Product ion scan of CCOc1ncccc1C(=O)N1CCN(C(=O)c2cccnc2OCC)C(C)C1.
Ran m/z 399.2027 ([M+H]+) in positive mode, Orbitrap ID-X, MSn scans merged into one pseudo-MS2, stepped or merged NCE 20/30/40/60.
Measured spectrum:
5–30 %: 67.0178,122.0598 | > 30 %: 112.0391,122.0235,140.0340,150.0547
